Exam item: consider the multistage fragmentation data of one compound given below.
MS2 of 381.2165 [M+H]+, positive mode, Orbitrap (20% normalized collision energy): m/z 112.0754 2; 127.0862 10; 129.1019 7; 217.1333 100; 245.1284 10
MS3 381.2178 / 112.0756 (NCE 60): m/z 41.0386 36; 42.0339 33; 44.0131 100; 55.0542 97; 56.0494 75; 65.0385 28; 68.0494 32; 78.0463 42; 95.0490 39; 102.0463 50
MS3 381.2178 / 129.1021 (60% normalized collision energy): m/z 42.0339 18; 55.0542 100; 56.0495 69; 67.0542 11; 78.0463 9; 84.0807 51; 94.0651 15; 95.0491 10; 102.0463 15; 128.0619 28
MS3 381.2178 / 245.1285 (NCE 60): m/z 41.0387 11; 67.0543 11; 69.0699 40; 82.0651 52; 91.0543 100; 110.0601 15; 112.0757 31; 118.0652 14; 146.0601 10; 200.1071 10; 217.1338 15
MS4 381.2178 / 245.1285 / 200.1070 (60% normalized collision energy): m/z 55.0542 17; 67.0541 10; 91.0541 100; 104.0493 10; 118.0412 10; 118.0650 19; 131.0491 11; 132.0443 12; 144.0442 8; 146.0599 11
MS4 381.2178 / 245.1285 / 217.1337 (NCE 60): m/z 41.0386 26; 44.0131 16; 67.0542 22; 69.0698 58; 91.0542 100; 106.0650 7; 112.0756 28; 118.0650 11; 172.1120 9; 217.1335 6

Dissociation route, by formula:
C23H29N2O3+, minus C17H19NO2 gives C6H10NO+
C23H29N2O3+, minus C17H16O2 gives C6H13N2O+
C23H29N2O3+, minus C9H12O gives C14H17N2O2+, minus CH3NO gives C13H14NO+
C23H29N2O3+, minus C9H12O gives C14H17N2O2+, minus CO gives C13H17N2O+
Which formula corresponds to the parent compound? C23H28N2O3. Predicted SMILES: C1(C(N)=O)CCN(C(=O)C(Oc2cccc(C(C)C)c2)c2ccccc2)CC1.
